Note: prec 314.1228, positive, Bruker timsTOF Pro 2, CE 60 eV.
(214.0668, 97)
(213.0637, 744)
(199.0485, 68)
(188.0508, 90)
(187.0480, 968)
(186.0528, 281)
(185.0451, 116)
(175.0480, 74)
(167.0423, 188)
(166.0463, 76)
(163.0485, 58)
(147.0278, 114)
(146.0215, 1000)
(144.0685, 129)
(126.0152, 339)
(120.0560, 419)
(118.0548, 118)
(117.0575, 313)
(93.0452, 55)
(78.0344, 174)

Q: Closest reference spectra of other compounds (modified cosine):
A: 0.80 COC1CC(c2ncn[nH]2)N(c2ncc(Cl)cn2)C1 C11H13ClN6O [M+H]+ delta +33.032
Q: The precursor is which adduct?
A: [M+H]+
Q: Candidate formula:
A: C13H14F3N5O
Q: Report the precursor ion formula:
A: C13H15F3N5O+
Q: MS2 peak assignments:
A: 213.0637 C10H8F3N2+; 187.0480 C8H6F3N2+; 146.0215 C6H3F3N+; 126.0152 C6H2F2N+; 120.0560 C6H6N3+
Q: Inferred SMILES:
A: COC1CC(c2ncn[nH]2)N(c2ccc(C(F)(F)F)cn2)C1
